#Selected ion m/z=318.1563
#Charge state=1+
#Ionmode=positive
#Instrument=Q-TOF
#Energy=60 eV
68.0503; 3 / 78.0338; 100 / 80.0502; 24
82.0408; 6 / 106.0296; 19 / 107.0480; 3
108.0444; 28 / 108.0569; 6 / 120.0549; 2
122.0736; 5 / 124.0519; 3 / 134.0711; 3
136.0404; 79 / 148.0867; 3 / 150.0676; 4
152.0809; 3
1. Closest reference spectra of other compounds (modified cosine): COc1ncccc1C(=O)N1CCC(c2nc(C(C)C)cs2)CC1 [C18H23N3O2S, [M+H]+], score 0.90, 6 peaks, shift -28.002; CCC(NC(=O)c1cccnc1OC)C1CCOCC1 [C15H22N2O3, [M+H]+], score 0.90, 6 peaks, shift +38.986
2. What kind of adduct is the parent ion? [M+H]+
3. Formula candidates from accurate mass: C15H19N5O3 (+0.7 ppm), C10H20ClN9O (+3.4 ppm), C14H24ClN3O3 (-5.0 ppm); 32 CHNOPSFCl formulas within 10 ppm
4. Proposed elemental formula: C15H19N5O3
5. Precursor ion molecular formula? C15H20N5O3+
6. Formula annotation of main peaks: 150.0676 C7H8N3O+; 136.0404 C7H6NO2+; 108.0569 C5H6N3+; 108.0444 C6H6NO+; 106.0296 C6H4NO+; 82.0408 C3H4N3+; 80.0502 C5H6N+; 78.0338 C5H4N+
7. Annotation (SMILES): COc1ncccc1C(=O)N(C)CC1OCCC1c1ncn[nH]1
